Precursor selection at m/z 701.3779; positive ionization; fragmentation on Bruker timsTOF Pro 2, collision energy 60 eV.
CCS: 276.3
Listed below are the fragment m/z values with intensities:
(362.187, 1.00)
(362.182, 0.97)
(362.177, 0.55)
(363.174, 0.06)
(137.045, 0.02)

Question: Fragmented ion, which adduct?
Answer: [2M+Na]+
Question: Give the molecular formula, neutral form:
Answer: C20H25N3O2
